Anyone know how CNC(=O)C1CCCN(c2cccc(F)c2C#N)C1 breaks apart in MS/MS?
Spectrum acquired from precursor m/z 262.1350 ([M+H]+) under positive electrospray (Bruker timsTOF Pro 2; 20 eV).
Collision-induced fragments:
203.0987 | 999
262.1360 | 422
231.0937 | 216
244.1251 | 53
